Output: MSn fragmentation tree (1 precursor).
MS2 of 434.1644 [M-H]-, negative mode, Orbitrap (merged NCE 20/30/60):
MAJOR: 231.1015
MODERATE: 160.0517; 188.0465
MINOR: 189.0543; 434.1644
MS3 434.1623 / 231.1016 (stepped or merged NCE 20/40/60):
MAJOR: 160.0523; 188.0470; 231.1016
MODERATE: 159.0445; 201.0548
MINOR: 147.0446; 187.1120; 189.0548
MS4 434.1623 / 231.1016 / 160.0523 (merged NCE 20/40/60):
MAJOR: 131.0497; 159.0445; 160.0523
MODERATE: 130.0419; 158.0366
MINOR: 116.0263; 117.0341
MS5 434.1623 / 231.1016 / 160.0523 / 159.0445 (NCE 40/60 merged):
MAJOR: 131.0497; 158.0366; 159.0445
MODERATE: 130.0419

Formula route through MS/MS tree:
C22H28NO6S-, minus C8H13NO3S gives C14H15O3-, minus C4H7O gives C10H8O2-, minus H gives C10H7O2-
{"formula": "C22H29NO6S", "class": "Carboxylic acids and derivatives", "name": "EiM07-16990", "smiles": "CCCCc1cc(=O)oc2c(C)c(OC(C)C(=O)NC(CCSC)C(=O)O)ccc12"}
